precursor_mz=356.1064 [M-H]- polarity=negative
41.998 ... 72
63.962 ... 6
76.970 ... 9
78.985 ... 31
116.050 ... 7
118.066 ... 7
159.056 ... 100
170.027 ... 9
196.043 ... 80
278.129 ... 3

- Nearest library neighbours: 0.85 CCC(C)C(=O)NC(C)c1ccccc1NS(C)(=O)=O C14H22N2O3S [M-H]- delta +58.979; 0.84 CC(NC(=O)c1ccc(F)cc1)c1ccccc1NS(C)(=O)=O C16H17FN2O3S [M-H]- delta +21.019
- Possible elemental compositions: C15H17F2N3O5 (+0.1 ppm), C12H22Cl2FN5O2 (+0.6 ppm), C10H18ClF2N7O3 (+2.5 ppm), C18H19N3O3S (-2.9 ppm), C12H24ClN3O5S (+3.2 ppm); 44 CHNOPSFCl formulas within 5 ppm
- What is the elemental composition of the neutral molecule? C18H19N3O3S
- formula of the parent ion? C18H18N3O3S-
- Top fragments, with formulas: 196.043 C9H10NO2S-, 170.027 C7H8NO2S-, 159.056 C9H7N2O-, 118.066 C8H8N-, 116.050 C8H6N-, 78.985 CH3O2S-, 76.970 CHO2S-, 41.998 CNO-
- Output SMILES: CC(NC(=O)c1cccc(CC#N)c1)c1ccccc1NS(C)(=O)=O
- Which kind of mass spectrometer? Orbitrap ID-X
- Collision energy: NCE 45%
